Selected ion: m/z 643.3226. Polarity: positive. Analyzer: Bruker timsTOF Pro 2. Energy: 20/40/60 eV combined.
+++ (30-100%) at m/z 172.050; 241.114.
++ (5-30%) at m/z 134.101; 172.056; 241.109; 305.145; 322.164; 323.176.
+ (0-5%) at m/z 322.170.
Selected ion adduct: [2M+H]+
Give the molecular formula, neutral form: C18H19N5O
Moieties: amide; benzene ring; pyrrolidine
Please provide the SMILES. Cn1cccc1C1CCCN1C(=O)c1ccc(-c2ncn[nH]2)cc1
